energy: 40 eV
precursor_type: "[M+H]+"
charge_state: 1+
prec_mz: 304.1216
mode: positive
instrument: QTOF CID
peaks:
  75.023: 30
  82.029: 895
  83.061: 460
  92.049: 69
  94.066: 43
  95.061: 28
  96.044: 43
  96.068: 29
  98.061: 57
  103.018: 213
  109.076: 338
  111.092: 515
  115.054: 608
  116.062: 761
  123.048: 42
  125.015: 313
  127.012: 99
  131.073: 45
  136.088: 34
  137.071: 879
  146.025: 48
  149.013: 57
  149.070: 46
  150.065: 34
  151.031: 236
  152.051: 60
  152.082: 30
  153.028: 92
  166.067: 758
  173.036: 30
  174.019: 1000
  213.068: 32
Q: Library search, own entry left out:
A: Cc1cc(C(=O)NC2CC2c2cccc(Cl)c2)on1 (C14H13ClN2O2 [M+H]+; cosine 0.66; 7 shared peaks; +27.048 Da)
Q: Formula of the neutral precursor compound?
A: C16H18ClN3O
Q: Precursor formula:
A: C16H19ClN3O+
Q: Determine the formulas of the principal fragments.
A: 137.071 C7H9N2O+, 116.062 C9H8+, 82.029 C4H4NO+
Q: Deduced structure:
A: CCc1nn(C)cc1C(=O)NC1CC1c1ccc(Cl)cc1
